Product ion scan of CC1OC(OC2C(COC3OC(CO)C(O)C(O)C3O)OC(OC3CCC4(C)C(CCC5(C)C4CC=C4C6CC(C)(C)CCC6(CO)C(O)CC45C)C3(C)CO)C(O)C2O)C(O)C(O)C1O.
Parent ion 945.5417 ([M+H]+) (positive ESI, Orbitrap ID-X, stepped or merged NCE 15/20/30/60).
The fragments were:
m/z  相対強度  帰属
71.0489  0.13  C4H7O+
81.0697  0.10  C6H9+
85.0279  0.37  C4H5O2+
95.0851  0.19
105.0696  0.15
107.0850  0.13
109.1007  0.10  C8H13+
119.0852  0.13  C9H11+
129.0540  0.22  C6H9O3+
145.1007  0.10  C11H13+
147.0650  0.16  C6H11O4+
159.1166  0.09
309.1185  0.39
421.3469  0.34  C30H45O+
439.3570  1.00  C30H47O2+
457.3667  0.18  C30H49O3+
